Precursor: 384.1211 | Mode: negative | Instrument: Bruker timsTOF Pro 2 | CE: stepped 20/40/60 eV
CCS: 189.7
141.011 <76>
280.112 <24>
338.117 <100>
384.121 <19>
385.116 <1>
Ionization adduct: [M+HCOO]-
Formulas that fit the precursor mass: C17H22ClNO4 (-2.5 ppm), C18H17N3O4 (+2.9 ppm), C15H21ClF3NO2 (+4.7 ppm), C14H21F3NO3P (+5.3 ppm); 61 CHNOPSFCl formulas within 10 ppm
What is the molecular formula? C17H22ClNO4
Which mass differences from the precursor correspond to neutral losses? CH2O2 (formic acid from the adduct) to 338.117
Rings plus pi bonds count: 7
Identify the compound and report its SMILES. Cc1cc(Cl)ccc1OCC(=O)NCC1CC2CC1C(O)C2O
